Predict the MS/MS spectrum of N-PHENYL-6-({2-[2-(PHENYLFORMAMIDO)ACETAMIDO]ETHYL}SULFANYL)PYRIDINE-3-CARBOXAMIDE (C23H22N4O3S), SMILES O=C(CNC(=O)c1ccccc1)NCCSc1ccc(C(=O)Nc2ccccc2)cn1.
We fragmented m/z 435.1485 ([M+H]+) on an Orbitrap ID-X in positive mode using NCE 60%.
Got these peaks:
strong (>30%): 105.0330
medium (5-30%): 187.0862 257.0742
weak (<5%): 77.0382 95.0487 154.0317 197.0707 205.0968
